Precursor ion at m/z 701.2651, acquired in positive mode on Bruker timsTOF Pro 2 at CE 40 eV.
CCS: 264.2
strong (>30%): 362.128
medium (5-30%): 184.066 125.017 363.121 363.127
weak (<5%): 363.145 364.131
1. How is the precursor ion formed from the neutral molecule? [2M+Na]+
2. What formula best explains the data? C22H17N3O
3. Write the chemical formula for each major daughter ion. 362.128 C22H17N3NaO+
